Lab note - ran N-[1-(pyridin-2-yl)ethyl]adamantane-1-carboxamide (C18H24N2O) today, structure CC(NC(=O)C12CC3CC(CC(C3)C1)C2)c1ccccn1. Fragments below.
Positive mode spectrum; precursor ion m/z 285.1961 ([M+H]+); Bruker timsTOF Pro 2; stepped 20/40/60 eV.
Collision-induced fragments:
above 30% of base peak:
135.1175 [C10H15+], 285.1970 [C18H25N2O+]
5-30%:
77.0387 [C6H5+], 79.0543 [C6H7+], 93.0702 [C7H9+], 106.0655 [C7H8N+], 107.0859 [C8H11+]
below 5%:
81.0699 [C6H9+], 91.0544 [C7H7+], 267.1858 [C18H23N2+]
CCS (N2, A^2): 171.3
